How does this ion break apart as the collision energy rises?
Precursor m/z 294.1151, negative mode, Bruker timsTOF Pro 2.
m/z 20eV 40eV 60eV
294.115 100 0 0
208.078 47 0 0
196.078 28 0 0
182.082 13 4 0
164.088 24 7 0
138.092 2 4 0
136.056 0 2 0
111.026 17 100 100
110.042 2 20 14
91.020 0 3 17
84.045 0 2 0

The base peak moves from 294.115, C15H17FNO4-, at the lowest energy to 111.026, C6H4FO-, at the highest.
{"adduct": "[M-H]-", "fragments": "208.078 C11H11FNO2-, 196.078 C10H11FNO2-, 182.082 C9H12NO3-, 164.088 C10H11FN-, 111.026 C6H4FO-", "formula": "C15H18FNO4", "smiles": "CC(C)(Oc1ccc(F)cc1)C(=O)NC1CC(C(=O)O)C1"}
